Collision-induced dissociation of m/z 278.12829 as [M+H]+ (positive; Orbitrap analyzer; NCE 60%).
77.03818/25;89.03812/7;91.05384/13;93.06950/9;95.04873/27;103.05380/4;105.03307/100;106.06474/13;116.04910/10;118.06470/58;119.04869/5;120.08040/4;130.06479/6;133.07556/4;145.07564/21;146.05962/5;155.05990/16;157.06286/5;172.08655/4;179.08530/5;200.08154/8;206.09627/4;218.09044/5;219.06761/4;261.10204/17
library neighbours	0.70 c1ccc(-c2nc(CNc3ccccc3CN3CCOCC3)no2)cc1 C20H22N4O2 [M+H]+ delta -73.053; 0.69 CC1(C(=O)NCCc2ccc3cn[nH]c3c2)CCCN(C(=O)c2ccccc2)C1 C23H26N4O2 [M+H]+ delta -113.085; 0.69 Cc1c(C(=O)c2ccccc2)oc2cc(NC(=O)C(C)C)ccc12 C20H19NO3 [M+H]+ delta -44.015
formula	C17H15N3O
diagnostic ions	105.03307 = benzoyl; 77.03818 = phenyl
groups	ketone; benzene ring; imidazole
smiles	Cc1ccc(-n2cnc(N)c2C(=O)c2ccccc2)cc1
